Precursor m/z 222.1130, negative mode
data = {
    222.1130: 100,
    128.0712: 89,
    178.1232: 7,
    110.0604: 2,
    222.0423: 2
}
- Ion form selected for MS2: [M-H]-
- Which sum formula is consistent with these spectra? C12H17NO3
- Output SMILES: O=C(O)C1CCCCN1C(=O)C1CC=CC1
- MS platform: Orbitrap ID-X
- Which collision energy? NCE 20
